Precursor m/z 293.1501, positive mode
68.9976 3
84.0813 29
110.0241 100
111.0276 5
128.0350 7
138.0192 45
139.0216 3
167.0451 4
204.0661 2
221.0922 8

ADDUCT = [M+H]+
NEUTRAL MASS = 292.1423
FORMULA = C15H20N2O4
DIAGNOSTIC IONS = 84.0813 = tetrahydropyridinium (piperidine type)
RDBE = 7
SMILES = O=C(c1cc(O)cc(O)n1)N1CCCC(OCC2CC2)C1
NAME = 6-[3-(cyclopropylmethoxy)piperidine-1-carbonyl]pyridine-2,4-diol
INSTRUMENT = Bruker timsTOF Pro 2
COLLISION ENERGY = 40 eV
CCS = 166.7
